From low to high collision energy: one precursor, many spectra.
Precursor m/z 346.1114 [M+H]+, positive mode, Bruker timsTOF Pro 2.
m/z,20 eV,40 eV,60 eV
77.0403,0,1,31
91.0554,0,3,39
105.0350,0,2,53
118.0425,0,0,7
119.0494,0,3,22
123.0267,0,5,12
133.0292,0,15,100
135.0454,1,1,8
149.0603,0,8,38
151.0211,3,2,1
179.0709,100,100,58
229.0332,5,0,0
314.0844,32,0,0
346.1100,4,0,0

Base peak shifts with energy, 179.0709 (C10H11O3+) first, then 133.0292 (C8H5O2+) at the top of the ramp.
Question: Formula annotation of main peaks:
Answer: 314.0844 C17H16NO3S+; 179.0709 C10H11O3+; 149.0603 C9H9O2+; 133.0292 C8H5O2+; 123.0267 C7H7S+; 119.0494 C8H7O+; 105.0350 C7H5O+; 91.0554 C7H7+
Question: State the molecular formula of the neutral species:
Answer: C18H19NO4S
Question: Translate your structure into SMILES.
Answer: C1(c2ccsc2C(=O)NCc2ccc(OC)c(C(=O)OC)c2)CC1
